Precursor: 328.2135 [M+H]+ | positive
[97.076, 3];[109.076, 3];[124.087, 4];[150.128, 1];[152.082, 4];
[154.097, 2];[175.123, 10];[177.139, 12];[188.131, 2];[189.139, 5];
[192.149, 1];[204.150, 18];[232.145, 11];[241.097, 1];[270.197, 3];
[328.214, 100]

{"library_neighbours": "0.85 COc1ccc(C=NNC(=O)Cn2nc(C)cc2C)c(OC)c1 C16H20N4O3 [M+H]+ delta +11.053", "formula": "C18H25N5O", "smiles": "CCN(CC)c1ccc(C=NNC(=O)Cn2nc(C)cc2C)cc1", "name": "N'-[4-(diethylamino)benzylidene]-2-(3,5-dimethyl-1H-pyrazol-1-yl)acetohydrazide", "instrument": "Orbitrap ID-X", "collision_energy": "20% (normalized)"}
